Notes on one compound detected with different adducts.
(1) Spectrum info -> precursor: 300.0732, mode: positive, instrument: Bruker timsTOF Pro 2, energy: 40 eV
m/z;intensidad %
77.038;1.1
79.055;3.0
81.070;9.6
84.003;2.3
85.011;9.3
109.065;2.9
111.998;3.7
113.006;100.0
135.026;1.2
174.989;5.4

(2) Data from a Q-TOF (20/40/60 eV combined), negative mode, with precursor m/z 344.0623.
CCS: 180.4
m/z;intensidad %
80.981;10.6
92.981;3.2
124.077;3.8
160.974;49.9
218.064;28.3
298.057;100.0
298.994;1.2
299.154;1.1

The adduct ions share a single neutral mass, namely 299.0659 from 300.0732 as [M+H]+, 299.0641 from 344.0623 as [M+HCOO]-.
Chemical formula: C13H17NO3S2
Product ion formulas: from the [M+H]+ precursor, 174.989 C6H7O2S2+, 85.011 C4H5S+, 81.070 C6H9+, 79.055 C6H7+
Name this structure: (1R,2S)-N-[(5-methanesulfonylthiophen-2-yl)methyl]-[1,1'-bi(cyclopropane)]-2-carboxamide
Structure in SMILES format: CS(=O)(=O)c1ccc(CNC(=O)C2CC2C2CC2)s1
